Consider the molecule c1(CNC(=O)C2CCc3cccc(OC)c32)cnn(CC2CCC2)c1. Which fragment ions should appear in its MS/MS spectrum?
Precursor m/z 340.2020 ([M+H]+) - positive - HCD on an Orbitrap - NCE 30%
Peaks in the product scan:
69.0444:15[C3H5N2+] 69.0695:9[C5H9+] 81.0443:47[C4H5N2+] 137.1069:72[C8H13N2+] 147.0800:95[C10H11O+] 149.1069:100[C9H13N2+] 176.1068:23[C11H14NO+] 192.1015:11[C11H14NO2+]
